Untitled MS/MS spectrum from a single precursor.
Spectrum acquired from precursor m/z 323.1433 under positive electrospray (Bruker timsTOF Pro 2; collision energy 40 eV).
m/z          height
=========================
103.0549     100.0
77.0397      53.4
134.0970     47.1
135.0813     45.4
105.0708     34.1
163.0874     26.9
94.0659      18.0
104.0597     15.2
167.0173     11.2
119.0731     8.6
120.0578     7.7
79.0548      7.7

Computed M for [M+H]+: 323.1433 - 1.0073 = 322.1360
Accurate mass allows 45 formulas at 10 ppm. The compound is C16H22N2O3S (+2.8 ppm, 7 rings plus double bonds).
Identify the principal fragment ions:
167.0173 C8H7O2S+, loss of C8H16N2O
135.0813 C9H11O+, loss of C7H12N2O2S
120.0578 C8H8O+, loss of C8H15N2O2S
105.0708 C8H9+, loss of C8H14N2O3S
103.0549 C8H7+, loss of C8H16N2O3S
94.0659 C6H8N+, loss of C10H15NO3S
79.0548 C6H7+, loss of C10H16N2O3S
77.0397 C6H5+, loss of C10H18N2O3S; phenyl
For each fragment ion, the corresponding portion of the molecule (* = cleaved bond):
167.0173 *CCc1ccc(S(*)(=O)=O)cc1
135.0813 *c1ccc(CCOC)cc1
120.0578 *OCCc1ccc(*)cc1
105.0708 *CCc1ccc(*)cc1
The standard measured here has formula C16H22N2O3S and structure O(C)CCc1ccc(S(=O)(=O)N(C)C(C)(C#N)C2CC2)cc1.
